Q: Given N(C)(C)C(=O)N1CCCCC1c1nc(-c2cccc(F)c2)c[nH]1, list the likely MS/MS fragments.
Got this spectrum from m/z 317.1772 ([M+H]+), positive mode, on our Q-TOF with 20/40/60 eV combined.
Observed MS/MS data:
    72.0455, 3 C3H6NO+
    109.0457, 4 C7H6F+
    136.0565, 5
    175.0676, 6 C10H8FN2+
    176.0752, 6 C10H9FN2+
    189.0833, 3 C11H10FN2+
    201.0833, 12 C12H10FN2+
    202.0906, 10 C12H11FN2+
    203.0622, 3
    213.0832, 2 C13H10FN2+
    215.0992, 4 C13H12FN2+
    229.1145, 9 C14H14FN2+
    272.1211, 100 C15H15FN3O+
    317.1779, 24 C17H22FN4O+
Collision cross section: 174.6
